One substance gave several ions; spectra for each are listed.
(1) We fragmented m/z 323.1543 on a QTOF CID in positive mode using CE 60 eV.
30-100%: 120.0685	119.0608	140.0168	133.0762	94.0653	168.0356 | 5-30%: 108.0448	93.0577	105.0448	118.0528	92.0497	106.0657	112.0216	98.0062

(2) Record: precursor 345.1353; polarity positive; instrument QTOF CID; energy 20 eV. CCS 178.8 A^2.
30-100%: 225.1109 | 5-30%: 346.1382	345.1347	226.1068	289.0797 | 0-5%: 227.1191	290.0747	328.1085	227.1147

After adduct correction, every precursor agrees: 322.1470 from 323.1543 as [M+H]+; 322.1461 from 345.1353 as [M+Na]+.
Q: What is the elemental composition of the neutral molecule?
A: C15H22N4O2S
Q: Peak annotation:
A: from the [M+Na]+ precursor, 328.1085 C15H19N3NaO2S+; 225.1109 C11H14N4Na+
Q: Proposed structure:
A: CN(CCn1cccn1)c1ccc(S(=O)(=O)C(C)(C)C)nc1
